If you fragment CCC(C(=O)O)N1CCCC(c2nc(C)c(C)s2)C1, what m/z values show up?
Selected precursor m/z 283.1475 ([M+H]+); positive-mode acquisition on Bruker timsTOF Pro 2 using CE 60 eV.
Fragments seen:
peak 70.996 / 10; peak 72.082 / 43 C4H10N+; peak 84.081 / 21 C5H10N+; peak 85.011 / 14; peak 86.019 / 39; peak 87.026 / 21; peak 96.082 / 13 C6H10N+; peak 102.056 / 9 C4H8NO2+; peak 102.092 / 53 C5H12NO+; peak 110.097 / 62 C7H12N+; peak 114.038 / 13 C5H8NS+; peak 124.113 / 32 C8H14N+; peak 126.038 / 100 C6H8NS+; peak 127.046 / 68 C6H9NS+; peak 140.054 / 68 C7H10NS+; peak 151.046 / 37 C8H9NS+; peak 164.054 / 45 C9H10NS+; peak 166.069 / 17 C9H12NS+; peak 168.085 / 24 C9H14NS+; peak 180.085 / 9 C10H14NS+
